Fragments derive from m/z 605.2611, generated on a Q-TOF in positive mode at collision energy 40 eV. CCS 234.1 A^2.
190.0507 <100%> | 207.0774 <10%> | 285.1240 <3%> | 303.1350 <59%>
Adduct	[2M+H]+
Formula	C16H18N2O4
Groups	amide, lactam, alcohol, benzene ring, piperidine
Smiles	c1cc2c(cc1C(=O)N1CCC3(O)CC3C1)C(=O)NCCO2
